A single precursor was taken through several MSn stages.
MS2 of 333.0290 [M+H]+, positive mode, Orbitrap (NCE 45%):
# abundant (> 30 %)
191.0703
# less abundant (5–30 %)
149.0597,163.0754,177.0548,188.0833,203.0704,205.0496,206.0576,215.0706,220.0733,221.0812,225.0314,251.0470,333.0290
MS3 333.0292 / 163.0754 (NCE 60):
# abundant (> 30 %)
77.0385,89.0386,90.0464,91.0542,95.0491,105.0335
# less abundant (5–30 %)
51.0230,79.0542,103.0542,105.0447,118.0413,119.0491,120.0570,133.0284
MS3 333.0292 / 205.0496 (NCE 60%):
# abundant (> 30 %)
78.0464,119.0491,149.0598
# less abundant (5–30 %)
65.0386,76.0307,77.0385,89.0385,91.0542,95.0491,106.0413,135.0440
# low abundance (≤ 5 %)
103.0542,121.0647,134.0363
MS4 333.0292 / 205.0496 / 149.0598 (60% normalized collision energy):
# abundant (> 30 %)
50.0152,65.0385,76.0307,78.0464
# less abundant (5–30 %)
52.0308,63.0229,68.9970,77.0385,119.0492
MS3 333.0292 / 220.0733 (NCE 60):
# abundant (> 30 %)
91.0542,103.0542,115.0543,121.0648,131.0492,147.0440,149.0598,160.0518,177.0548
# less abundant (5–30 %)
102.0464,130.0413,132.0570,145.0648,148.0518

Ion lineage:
C14H15Cl2O5+, minus C4H4Cl2O3 gives C10H11O2+
C14H15Cl2O5+, minus C3H6Cl2O gives C11H9O4+, minus C2O2 gives C9H9O2+
C14H15Cl2O5+, minus C2H3Cl2O gives C12H12O4+
{"formula": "C14H14Cl2O5", "class": "Phenylpropanoids and polyketides > Isocoumarins and derivatives", "np_class": "Shikimates and Phenylpropanoids / Coumarins", "name": "3-(3,3-dichloro-2-hydroxypropyl)-6,8-dimethoxyisochromen-1-one", "smiles": "COc1cc(OC)c2c(=O)oc(CC(O)C(Cl)Cl)cc2c1", "reported_from": "Hamigera fusca"}
